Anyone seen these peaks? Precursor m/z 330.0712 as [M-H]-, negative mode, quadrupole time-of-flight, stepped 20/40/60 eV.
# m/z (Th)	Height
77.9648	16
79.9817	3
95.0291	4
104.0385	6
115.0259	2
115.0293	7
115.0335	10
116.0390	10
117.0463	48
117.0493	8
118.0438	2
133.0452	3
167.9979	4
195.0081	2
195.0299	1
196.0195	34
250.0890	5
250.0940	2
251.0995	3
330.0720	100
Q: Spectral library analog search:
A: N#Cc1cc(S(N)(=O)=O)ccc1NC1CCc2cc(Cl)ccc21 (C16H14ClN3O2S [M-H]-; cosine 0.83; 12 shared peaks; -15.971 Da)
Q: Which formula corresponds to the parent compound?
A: C16H14FN3O2S
Q: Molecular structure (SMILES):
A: N#Cc1cc(S(N)(=O)=O)ccc1NC1CCc2c(F)cccc21
